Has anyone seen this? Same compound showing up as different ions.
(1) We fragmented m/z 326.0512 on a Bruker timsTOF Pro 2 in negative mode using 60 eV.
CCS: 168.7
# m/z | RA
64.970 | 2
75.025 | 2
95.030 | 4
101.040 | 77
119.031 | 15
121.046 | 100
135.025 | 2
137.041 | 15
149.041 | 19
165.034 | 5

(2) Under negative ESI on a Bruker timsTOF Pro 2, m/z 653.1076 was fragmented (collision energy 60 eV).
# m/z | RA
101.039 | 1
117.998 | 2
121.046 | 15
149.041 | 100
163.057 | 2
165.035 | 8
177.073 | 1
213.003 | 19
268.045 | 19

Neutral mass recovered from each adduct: 327.0585 from 326.0512 as [M-H]-; 327.0574 from 653.1076 as [2M-H]-.
formula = C14H14FNO5S
fragments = from the [M-H]- precursor, 149.041 C9H6FO-, 137.041 C8H6FO-, 121.046 C8H6F-, 119.031 C8H4F-, 101.040 C8H5-
smiles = C(=C)CN(CC(=O)O)S(=O)(=O)c1oc2ccc(F)cc2c1C
